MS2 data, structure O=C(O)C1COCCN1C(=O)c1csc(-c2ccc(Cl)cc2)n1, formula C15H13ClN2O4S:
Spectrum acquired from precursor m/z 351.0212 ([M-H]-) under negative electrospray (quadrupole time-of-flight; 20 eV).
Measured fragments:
BIG PEAKS: 193.983 / 237.973 / 307.031 | MID-SIZE PEAKS: 351.020 | SMALL PEAKS: 277.021 / 333.011
Collision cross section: 185.7
